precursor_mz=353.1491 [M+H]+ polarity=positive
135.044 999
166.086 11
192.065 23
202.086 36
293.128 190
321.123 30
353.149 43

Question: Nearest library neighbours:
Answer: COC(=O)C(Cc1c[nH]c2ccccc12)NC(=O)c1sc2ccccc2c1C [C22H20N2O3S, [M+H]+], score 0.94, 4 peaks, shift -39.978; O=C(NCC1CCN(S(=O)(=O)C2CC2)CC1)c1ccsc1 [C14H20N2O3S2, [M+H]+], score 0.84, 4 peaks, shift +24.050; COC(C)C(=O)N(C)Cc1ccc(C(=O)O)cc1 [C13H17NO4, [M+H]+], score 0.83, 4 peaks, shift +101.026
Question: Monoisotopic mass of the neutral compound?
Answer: 352.1423
Question: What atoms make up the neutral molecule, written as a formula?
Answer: C20H20N2O4
Question: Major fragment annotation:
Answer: 321.123 C19H17N2O3+, 293.128 C18H17N2O2+, 202.086 C12H12NO2+, 135.044 C8H7O2+
Question: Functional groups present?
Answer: ester, amide, methoxy, benzene ring, indole
Question: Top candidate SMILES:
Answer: COC(=O)C(Cc1c[nH]c2ccccc12)NC(=O)c1ccccc1OC
Question: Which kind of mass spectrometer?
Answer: Orbitrap ID-X
Question: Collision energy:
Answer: NCE 20
